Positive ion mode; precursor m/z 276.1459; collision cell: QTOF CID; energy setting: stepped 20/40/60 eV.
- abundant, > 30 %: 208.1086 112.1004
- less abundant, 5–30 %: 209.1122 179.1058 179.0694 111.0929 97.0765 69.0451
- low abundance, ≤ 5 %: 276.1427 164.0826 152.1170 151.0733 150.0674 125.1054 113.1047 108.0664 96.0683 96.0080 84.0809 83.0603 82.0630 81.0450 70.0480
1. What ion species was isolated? [M+H]+
2. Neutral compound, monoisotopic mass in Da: 275.1382
3. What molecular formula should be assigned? C13H17N5O2
4. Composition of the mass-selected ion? C13H18N5O2+
5. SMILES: N1(C(=O)c2ccon2)CCN(CC)C(c2ncc[nH]2)C1
